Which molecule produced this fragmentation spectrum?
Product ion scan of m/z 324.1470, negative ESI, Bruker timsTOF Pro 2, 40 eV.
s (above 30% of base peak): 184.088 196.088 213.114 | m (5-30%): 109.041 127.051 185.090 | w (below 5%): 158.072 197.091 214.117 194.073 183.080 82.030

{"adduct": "[M-H]-", "formula": "C17H19N5O2", "name": "5-[2-(3-phenyl-1H-1,2,4-triazol-5-yl)pyrrolidine-1-carbonyl]pyrrolidin-2-one", "smiles": "O=C1CCC(C(=O)N2CCCC2c2nc(-c3ccccc3)n[nH]2)N1"}
